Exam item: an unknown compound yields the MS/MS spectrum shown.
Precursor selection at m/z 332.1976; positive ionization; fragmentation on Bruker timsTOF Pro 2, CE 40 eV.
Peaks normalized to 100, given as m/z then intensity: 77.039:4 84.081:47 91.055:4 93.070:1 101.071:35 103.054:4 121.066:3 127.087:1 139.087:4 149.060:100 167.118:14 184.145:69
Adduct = [M+H]+
Formula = C18H25N3O3
Groups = amide, phenol, urea, benzene ring, piperidine
Name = 1-[1-(5-ethyl-2-hydroxybenzoyl)piperidin-4-yl]-1,3-diazinan-2-one
Smiles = CCc1ccc(O)c(C(=O)N2CCC(N3CCCNC3=O)CC2)c1
